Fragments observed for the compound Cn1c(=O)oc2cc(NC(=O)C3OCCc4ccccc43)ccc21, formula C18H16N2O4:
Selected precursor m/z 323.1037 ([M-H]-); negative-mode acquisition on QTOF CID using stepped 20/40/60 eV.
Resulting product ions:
strong (>30%): 148.028 163.052 323.104
medium (5-30%): 120.033
weak (<5%): 119.025 133.066 189.030
